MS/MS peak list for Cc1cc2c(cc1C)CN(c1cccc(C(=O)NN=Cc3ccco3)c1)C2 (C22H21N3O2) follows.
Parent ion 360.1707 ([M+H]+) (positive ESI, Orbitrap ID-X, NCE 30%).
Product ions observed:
Big peaks, above 30% of base peak | 250.1228 [C17H16NO+], 94.0287 [C5H4NO+]
Mid-size peaks, 5-30% | 249.1389 [C17H17N2+], 248.1311 [C17H16N2+], 360.1709 [C22H22N3O2+], 247.1233 [C17H15N2+], 265.1338 [C17H17N2O+], 224.1436 [C16H18N+], 81.0334, 222.1281 [C16H16N+], 137.0347 [C6H5N2O2+], 292.1450 [C18H18N3O+]
